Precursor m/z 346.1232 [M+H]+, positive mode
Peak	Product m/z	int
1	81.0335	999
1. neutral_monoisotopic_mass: 345.1147
2. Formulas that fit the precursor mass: C25H15NO (+1.6 ppm), C17H19N3O3S (+3.5 ppm), C9H15F4N7O3 (-3.8 ppm), C22H19NOS (-8.1 ppm); 70 CHNOPSFCl formulas within 10 ppm
3. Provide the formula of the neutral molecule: C17H19N3O3S
4. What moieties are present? thioether, furan
5. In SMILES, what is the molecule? c1coc(Cn2c(SCC3CCOCC3)nnc2-c2ccco2)c1
6. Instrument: Bruker timsTOF Pro 2
7. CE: 60 eV
8. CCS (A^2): 181.4
